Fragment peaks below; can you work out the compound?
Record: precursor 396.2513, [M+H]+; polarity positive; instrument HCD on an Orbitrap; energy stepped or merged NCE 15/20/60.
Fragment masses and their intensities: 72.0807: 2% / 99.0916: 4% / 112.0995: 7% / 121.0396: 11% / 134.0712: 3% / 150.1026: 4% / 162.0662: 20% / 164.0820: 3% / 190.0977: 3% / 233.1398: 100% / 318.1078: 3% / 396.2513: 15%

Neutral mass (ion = [M+H]+): 396.2513 - 1.0073 = 395.2440 Da.
Entry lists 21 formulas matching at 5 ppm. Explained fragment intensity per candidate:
C18H30FN7O2 -1.2 ppm, 98%
C21H29N7O +1.7 ppm, 98%
C19H34N5O2P -2.5 ppm, 98%
C20H34ClN5O -2.9 ppm, 98%
Rather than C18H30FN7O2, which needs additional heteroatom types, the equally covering C21H29N7O is selected (+1.7 ppm, RDBE 11).
Annotated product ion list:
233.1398 C12H17N4O+, loss of C9H13N3
164.0820 C8H10N3O+, loss of C13H20N4
162.0662 C8H8N3O+, loss of C13H22N4
150.1026 C8H12N3+, loss of C13H18N4O
121.0396 C6H5N2O+, loss of C15H25N5
112.0995 C6H12N2+, loss of C15H18N5O
99.0916 C5H11N2+, loss of C16H19N5O
Confirmed: CCN1CCN(c2ncc(C(=O)N3CCN(c4ccccn4)CC3)c(C)n2)CC1 (C21H29N7O).
